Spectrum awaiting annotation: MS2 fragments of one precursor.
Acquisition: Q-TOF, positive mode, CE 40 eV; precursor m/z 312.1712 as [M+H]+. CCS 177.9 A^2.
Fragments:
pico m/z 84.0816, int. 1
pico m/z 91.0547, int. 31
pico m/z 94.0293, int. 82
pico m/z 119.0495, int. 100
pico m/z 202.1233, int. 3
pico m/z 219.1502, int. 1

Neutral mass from [M+H]+: 312.1712 - 1.0073 = 311.1639 Da.
formula_candidates=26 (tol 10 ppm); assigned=C18H21N3O2; error=+1.8 ppm; rdbe=10
Main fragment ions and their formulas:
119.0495 C8H7O+, loss of C10H15N3O
94.0293 C5H4NO+, loss of C13H18N2O
91.0547 C7H7+, loss of C11H15N3O2
We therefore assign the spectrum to Cc1ccc(C(=O)N2CCC(NC(=O)c3cc[nH]c3)CC2)cc1, a compound of formula C18H21N3O2.
